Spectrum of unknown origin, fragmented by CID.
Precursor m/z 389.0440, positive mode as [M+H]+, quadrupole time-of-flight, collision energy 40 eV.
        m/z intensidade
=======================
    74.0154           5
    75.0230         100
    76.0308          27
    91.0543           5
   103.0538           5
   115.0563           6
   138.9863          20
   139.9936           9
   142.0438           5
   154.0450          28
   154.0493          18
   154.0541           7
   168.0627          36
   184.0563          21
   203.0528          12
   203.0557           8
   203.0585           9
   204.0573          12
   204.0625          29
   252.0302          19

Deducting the [M+H]+ adduct from the precursor gives 389.0440 - 1.0073 = 388.0367 Da.
Considering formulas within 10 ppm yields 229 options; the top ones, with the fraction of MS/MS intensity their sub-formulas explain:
C12H9N10O2PS -0.3 ppm, 100%
C13H8F4N6O2S +0.4 ppm, 100%
C17H12N2O7S +0.5 ppm, 100%
C15H14F2N2O4S2 +1.1 ppm, 100%
C16H10FN4O5P -1.4 ppm, 100%
No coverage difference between C15H14F2N2O4S2 and C17H12N2O7S was observed; formula = C15H14F2N2O4S2 (+1.1 ppm, RDBE 9).
Explained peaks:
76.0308 C6H4+, loss of C9H11F2N2O4S2
75.0230 C6H3+, loss of C9H12F2N2O4S2
74.0154 C6H2+, loss of C9H13F2N2O4S2
Which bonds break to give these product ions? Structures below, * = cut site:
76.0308 *c1ccc(*)cc1
75.0230 *c1ccc(*)cc1
74.0154 *c1ccc(*)cc1
Candidate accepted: O=S(=O)(Nc1cc(F)cc(F)c1)c1ccc(S(=O)(=O)NC2CC2)cc1, C15H14F2N2O4S2.
